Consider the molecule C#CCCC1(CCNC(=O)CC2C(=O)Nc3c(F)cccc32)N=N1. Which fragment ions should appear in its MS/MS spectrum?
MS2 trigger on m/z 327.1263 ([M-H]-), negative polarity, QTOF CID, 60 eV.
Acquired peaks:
MAJOR (> 30 %)	134.0415, 162.0364
MODERATE (5–30 %)	114.0354, 142.0307, 146.0408, 136.0565, 164.0512, 149.0279, 116.0501
MINOR (≤ 5 %)	150.0383, 144.0447
